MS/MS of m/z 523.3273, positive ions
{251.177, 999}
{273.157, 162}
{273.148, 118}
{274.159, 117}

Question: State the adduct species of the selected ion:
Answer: [2M+Na]+
Question: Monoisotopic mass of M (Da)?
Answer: 250.1681
Question: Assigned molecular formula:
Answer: C14H22N2O2
Question: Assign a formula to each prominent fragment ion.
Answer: 273.157 C14H22N2NaO2+
Question: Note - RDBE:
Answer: 5
Question: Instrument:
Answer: Bruker timsTOF Pro 2
Question: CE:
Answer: 20 eV
Question: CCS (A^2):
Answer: 224.5
